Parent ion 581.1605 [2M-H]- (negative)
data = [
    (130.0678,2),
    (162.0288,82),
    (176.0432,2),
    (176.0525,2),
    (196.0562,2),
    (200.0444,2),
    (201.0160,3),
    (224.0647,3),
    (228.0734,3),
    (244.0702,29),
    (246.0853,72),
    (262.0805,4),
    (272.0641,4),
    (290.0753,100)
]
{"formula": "C11H12F3N3O3", "precursor_ion": "C22H23F6N6O6-", "smiles": "O=C(O)C1(O)CCCN(c2ccc(C(F)(F)F)nn2)C1", "instrument": "Bruker timsTOF Pro 2", "collision_energy": "60 eV", "ccs": "223.8"}
